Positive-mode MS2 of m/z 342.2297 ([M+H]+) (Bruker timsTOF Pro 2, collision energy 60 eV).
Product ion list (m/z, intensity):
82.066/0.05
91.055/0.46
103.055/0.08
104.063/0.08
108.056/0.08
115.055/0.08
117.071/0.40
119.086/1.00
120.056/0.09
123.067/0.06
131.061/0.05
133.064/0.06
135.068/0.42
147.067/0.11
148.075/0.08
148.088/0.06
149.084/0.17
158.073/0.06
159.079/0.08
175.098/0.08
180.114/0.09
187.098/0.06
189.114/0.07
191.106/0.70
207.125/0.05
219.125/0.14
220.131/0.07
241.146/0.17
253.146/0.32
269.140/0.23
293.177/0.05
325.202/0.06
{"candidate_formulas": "C19H27N5O (+2.5 ppm), C18H32ClN3O (-2.8 ppm), C13H32ClN5O3 (+9.0 ppm); 17 CHNOPSFCl formulas within 10 ppm", "formula": "C19H27N5O", "fragments": "191.106 C10H13N3O+; 135.068 C6H7N4+; 119.086 C9H11+; 117.071 C9H9+; 91.055 C7H7+", "smiles": "c1c(NCCc2cccc(C)c2)ncnc1N1CC(OC)CC1CN"}
